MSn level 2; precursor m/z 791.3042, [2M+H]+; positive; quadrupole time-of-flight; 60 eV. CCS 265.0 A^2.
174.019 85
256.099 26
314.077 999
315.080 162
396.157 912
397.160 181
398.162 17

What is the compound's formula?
C21H21N3O5
In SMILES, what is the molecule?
O=C1NC(=O)C2CN(C(=O)c3ccc4c(c3)C(=O)N(C3CCCCC3)C4=O)CC12
